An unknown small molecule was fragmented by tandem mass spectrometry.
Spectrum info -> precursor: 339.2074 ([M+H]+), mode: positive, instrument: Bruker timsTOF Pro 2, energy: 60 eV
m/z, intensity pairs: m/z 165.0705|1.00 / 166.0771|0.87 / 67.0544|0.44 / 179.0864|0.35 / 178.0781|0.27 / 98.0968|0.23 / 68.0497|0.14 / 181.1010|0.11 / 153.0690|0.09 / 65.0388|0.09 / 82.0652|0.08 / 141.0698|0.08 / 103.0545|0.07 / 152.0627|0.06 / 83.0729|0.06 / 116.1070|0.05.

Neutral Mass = 338.1994
Precursor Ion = C21H27N2O2+
Formula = C21H26N2O2
Rdbe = 10
Groups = alcohol, urea, benzene ring
Smiles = CN(CC1CC(O)C1)C(=O)NCCc1cccc(-c2ccccc2)c1
Name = 1-(2-{[1,1'-biphenyl]-3-yl}ethyl)-3-[(3-hydroxycyclobutyl)methyl]-3-methylurea
